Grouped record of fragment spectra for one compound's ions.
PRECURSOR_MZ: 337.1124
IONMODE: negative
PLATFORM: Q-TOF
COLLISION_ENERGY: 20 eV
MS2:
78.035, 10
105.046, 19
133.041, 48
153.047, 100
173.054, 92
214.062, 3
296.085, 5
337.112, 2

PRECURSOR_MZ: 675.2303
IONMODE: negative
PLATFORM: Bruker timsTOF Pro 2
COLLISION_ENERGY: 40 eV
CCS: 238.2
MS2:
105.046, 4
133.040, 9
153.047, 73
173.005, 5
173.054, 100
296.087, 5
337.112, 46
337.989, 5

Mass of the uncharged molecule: 338.1197 from 337.1124 as [M-H]-; 338.1188 from 675.2303 as [2M-H]-.
Formula: C15H16F2N4O3
Fragments: from the [M-H]- precursor, 173.054 C7H7F2N2O-, 153.047 C7H6FN2O-, 133.041 C7H5N2O-, 105.046 C6H5N2-, 78.035 C5H4N-
Smiles: Cc1noc(C2CC2)c1NC(=O)Nc1cccnc1OCC(F)F
